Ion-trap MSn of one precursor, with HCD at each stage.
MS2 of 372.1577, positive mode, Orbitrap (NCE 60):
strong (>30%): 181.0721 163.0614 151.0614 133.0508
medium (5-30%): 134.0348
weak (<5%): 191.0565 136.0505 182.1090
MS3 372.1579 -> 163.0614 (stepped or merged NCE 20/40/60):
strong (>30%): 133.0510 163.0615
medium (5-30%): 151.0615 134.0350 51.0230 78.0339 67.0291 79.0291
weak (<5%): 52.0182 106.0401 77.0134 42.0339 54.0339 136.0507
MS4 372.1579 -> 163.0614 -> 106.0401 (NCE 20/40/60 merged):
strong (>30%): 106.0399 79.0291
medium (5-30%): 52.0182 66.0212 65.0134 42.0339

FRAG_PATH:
C17H19FN7O2+ -(C10H12FN3O)-> C7H7N4O+ -(C2H3NO)-> C5H4N3+
- Which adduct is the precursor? [M+H]+
- Elemental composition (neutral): C17H18FN7O2
- Best-matching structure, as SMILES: Cn1ncc2c(=O)n(CC(=O)N3CCN(c4cncc(F)c4)CC3)cnc21
